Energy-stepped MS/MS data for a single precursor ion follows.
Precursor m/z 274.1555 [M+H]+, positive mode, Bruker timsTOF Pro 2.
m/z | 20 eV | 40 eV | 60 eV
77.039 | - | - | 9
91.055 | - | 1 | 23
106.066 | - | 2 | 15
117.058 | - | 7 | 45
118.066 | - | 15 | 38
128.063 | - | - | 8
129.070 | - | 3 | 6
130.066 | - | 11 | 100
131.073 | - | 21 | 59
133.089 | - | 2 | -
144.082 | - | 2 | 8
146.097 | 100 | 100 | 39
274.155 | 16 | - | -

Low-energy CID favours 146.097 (C10H12N+), whereas high-energy CID favours 130.066 (C9H8N+).
1. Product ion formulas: 146.097 C10H12N+, 131.073 C9H9N+, 130.066 C9H8N+, 118.066 C8H8N+, 117.058 C8H7N+, 106.066 C7H8N+, 91.055 C7H7+
2. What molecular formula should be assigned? C15H19N3O2
3. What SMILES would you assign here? CC1CN(CC(=O)N2CCNC(=O)C2)c2ccccc21
